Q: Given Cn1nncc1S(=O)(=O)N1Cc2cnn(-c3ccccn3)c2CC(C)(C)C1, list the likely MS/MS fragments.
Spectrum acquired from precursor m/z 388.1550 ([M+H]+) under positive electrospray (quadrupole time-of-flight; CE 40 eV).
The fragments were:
243.161,999 172.088,921 226.134,363 241.146,169 289.113,154 212.119,122 214.135,78 200.119,75 271.102,50 242.076,49 145.077,48 211.111,45 210.104,35 198.103,33 237.114,28 158.072,27.
Ion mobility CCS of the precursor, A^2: 186.2
